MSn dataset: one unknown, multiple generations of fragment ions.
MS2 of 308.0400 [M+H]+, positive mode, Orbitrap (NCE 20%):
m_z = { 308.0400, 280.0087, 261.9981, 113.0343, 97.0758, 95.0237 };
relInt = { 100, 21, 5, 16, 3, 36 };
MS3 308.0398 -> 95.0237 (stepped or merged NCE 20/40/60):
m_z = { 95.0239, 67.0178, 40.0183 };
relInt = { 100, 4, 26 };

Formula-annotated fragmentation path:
C13H15BrN3O+ -(C9H12BrN)-> C4H3N2O+
- State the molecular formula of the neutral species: C13H14BrN3O
- SMILES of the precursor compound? CCn1nccc1C(=O)Nc1ccc(Br)c(C)c1
